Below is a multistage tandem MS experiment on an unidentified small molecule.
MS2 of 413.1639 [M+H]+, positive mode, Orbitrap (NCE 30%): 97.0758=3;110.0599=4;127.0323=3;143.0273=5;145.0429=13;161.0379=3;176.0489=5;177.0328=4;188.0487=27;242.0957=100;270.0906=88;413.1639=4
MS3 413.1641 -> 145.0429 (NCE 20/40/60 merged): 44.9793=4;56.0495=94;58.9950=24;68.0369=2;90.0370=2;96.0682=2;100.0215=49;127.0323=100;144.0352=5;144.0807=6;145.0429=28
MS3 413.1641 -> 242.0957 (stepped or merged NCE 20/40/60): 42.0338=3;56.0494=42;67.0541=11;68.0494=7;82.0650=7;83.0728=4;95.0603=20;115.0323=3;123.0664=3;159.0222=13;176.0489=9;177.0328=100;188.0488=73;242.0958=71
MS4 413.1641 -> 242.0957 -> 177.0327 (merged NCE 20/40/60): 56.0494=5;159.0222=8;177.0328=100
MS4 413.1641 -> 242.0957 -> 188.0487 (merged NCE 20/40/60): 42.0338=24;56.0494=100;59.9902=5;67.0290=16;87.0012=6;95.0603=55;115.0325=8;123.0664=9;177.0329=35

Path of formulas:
C21H25N4O3S+ -(C16H16N2O2)-> C5H9N2OS+
C21H25N4O3S+ -(C11H9NO)-> C10H16N3O2S+ -(C4H6)-> C6H10N3O2S+
{"formula": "C21H24N4O3S", "smiles": "CCn1cnc(S(=O)(=O)N2CCC(C(=O)Nc3cccc4ccccc34)CC2)c1", "name": "1-[(1-ETHYL-1H-IMIDAZOL-4-YL)SULFONYL]-N-(NAPHTHALEN-1-YL)PIPERIDINE-4-CARBOXAMIDE"}
